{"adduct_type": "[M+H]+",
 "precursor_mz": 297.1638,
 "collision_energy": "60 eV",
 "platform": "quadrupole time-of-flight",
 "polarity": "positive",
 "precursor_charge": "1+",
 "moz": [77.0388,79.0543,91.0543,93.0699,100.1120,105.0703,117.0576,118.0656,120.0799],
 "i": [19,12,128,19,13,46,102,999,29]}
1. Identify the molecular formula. C15H24N2O2S
2. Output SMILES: C(NS(C)(=O)=O)c1ccccc1CN1CCC(C)CC1
